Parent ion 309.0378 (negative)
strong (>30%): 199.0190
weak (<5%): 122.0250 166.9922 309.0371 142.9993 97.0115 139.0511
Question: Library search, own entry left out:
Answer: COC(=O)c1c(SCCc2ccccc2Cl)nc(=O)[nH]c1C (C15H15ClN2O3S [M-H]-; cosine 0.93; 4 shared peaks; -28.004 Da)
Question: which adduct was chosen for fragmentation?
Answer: [M-H]-
Question: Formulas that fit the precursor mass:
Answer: C13H14N2O3S2 (+1.6 ppm), C12H11ClN4O4 (-5.8 ppm), C7H10F4N2O7 (+8.6 ppm); 82 CHNOPSFCl formulas within 10 ppm
Question: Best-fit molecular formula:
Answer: C13H14N2O3S2
Question: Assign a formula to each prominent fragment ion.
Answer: 199.0190 C7H7N2O3S-; 166.9922 C6H3N2O2S-; 142.9993 C6H7S2-; 122.0250 C6H4NO2-
Question: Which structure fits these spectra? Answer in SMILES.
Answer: c1(CCSc2nc(=O)[nH]c(C)c2C(=O)OC)cccs1
Question: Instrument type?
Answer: Bruker timsTOF Pro 2
Question: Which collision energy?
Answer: stepped 20/40/60 eV
Question: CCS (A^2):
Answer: 171.6
